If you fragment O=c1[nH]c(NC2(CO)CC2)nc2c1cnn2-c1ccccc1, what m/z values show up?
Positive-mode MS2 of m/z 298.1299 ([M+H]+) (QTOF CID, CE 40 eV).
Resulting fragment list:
129.045 255
141.045 52
144.055 132
156.057 307
158.071 71
169.040 131
170.071 108
183.067 377
186.067 193
211.062 999
228.088 83
237.101 86
251.081 144
264.089 76
265.096 121
280.120 146
Ion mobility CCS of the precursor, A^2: 164.8
